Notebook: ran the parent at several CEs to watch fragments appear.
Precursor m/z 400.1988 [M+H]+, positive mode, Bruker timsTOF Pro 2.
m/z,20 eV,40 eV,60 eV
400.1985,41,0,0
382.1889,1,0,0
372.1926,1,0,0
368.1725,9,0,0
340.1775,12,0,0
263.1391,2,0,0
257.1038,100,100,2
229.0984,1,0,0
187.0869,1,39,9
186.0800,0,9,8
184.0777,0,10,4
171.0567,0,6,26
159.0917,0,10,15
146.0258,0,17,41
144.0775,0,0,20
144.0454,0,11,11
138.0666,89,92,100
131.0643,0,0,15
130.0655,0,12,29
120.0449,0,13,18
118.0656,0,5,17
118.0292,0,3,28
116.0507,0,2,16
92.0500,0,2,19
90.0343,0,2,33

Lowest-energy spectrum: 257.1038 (C13H13N4O2+) on top. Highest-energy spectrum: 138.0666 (C6H8N3O+) on top.
{"formula": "C20H25N5O4", "smiles": "COC(=O)C1CCCCN1C(=O)c1cccc(NC(=O)CCc2cn(C)nn2)c1"}
